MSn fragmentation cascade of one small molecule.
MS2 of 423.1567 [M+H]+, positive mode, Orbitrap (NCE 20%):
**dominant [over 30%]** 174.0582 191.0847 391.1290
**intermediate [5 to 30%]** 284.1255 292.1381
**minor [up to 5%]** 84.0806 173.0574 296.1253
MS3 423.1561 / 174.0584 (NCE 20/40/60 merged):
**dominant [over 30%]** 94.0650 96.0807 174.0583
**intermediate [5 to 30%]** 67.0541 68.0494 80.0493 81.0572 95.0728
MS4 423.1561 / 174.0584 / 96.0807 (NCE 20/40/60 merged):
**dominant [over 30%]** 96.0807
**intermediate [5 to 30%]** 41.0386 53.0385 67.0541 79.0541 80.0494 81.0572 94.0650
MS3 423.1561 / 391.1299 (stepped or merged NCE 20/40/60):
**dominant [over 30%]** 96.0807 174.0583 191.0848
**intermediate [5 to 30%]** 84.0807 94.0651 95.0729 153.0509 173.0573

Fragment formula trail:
C18H26F3N2O4S+, minus C11H14F3NO2 gives C7H12NO2S+, minus CH2O2S gives C6H10N+
C18H26F3N2O4S+, minus CH4O gives C17H22F3N2O3S+
{"formula": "C18H25F3N2O4S", "smiles": "CS(=O)(=O)N1CCC(CNC(=O)CCc2ccc(C(F)(F)F)cc2)(OC)CC1"}
